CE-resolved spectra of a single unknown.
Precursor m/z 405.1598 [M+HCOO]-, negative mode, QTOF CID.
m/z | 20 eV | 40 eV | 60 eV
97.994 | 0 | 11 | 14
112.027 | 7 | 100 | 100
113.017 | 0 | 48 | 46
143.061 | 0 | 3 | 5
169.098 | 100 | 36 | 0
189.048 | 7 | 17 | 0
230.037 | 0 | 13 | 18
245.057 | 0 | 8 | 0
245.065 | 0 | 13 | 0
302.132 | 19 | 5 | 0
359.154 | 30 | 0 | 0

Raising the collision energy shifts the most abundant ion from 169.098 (C8H13N2O2-) to 112.027 (C4H4N2O2-).
FORMULA: C18H24N4O2S
SMILES: c1cn(-c2cccc(C(=O)N(CC(=O)NC)CC(C)C)c2)c(SC)n1
